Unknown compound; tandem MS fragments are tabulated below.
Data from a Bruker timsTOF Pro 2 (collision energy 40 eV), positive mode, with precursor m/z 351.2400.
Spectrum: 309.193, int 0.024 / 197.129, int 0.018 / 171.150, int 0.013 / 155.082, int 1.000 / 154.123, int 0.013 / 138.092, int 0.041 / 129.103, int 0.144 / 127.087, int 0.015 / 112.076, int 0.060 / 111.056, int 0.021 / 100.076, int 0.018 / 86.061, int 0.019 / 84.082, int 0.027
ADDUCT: [M+H]+
NEUTRAL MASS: 350.2318
PRECURSOR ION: C18H31N4O3+
FRAGMENTS: 155.082 C7H11N2O2+, 138.092 C8H12NO+, 129.103 C6H13N2O+, 112.076 C6H10NO+
FORMULA: C18H30N4O3
RDBE: 6
GROUPS: tertiary amine; urea; morpholine; pyrrolidine
SMILES: C1COCCN1C1CC(C)N(C(=O)NCC(C)c2c(C)noc2C)C1
